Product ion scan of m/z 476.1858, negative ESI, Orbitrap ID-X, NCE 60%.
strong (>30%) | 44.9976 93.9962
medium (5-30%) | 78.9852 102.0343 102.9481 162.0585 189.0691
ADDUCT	[M+HCOO]-
FORMULA	C22H29N3O4S
PRECURSOR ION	C23H30N3O6S-
FRAGMENTS	102.0343 C7H4N-, 93.9962 CH4NO2S-
SMILES	O=S(C)(=O)N1CCC(CNC(=O)NC(c2ccccc2)c2ccccc2)(OC)CC1
